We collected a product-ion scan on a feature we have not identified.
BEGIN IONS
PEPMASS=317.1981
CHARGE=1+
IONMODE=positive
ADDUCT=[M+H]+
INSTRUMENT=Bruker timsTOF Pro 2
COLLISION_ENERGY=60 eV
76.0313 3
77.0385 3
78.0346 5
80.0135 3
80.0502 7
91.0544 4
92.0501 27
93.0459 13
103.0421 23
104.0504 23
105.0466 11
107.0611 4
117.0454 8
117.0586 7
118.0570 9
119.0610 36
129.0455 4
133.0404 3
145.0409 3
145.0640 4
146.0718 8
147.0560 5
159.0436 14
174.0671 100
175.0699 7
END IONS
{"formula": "C17H24N4O2", "smiles": "Cn1ncc(C(=O)N2CCC(O)CC(C)(C)C2)c1-n1cccc1"}
